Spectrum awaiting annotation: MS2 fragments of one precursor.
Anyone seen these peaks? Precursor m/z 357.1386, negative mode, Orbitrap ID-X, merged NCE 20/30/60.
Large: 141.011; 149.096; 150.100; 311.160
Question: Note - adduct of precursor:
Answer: [M-H]-
Question: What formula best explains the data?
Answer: C18H22N4O2S
Question: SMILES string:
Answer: CCSc1ccccc1C(=O)N1CCC(n2cc(NC(C)=O)cn2)C1
